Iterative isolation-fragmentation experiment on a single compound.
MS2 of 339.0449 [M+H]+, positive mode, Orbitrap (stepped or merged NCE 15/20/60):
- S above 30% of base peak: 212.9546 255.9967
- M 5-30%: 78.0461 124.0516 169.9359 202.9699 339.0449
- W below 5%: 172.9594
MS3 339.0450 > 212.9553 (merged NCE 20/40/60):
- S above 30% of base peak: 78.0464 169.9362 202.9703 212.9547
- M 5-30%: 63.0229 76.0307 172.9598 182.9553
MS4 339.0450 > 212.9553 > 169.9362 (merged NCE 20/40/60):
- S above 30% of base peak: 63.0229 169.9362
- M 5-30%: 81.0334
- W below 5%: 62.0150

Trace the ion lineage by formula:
C13H16BrN4O2+ -(C5H10N4)-> C8H6BrO2+ -(C2H3O)-> C6H3BrO+
Formula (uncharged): C13H15BrN4O2
SMILES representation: COc1cc(Br)cc(C(=O)NCCn2cnnc2C)c1
